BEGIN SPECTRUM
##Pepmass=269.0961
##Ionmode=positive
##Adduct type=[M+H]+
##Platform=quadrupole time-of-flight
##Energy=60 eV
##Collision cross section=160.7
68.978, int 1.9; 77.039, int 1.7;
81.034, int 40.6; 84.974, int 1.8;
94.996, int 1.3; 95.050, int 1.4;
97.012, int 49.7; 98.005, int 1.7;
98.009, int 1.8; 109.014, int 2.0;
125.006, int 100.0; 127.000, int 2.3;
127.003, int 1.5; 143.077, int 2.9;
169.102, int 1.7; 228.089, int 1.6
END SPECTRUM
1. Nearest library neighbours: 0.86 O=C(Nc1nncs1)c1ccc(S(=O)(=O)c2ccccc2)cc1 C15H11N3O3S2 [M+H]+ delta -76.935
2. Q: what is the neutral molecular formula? C12H16N2O3S
3. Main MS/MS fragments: 125.006 C6H5OS+, 97.012 C5H5S+, 81.034 C5H5O+
4. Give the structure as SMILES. CC(C)C(Sc1ccc(O)cc1)C(=O)NC(N)=O
